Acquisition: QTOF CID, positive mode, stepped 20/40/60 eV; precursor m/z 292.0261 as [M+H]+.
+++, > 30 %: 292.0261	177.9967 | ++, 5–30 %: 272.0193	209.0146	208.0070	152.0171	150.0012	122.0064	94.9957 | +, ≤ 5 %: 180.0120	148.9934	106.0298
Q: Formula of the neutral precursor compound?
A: C11H8F3NO3S
Q: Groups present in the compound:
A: ester, methoxy, thioether, benzene ring, trifluoromethyl
Q: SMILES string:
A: COC(=O)c1ccc2nc(SCC(F)(F)F)oc2c1
